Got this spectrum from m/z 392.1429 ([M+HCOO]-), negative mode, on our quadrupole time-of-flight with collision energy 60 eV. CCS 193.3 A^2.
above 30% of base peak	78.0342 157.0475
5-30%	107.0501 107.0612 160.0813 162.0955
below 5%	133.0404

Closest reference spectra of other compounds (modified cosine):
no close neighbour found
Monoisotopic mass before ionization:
347.1445
Formula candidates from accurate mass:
C18H19F2N3O2 (+0.5 ppm), C11H26ClN3O7 (-3.5 ppm), C18H22FN3OS (-5.9 ppm), C12H24ClF2N3O4 (+6.8 ppm), C20H26ClNS (-7.9 ppm); 61 CHNOPSFCl formulas within 10 ppm
Empirical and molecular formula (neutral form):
C18H19F2N3O2
Key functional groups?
urea, benzene ring, pyridine
Report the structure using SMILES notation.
O=C(NCc1cccnc1)NC1CCCc2cc(OC(F)F)ccc21
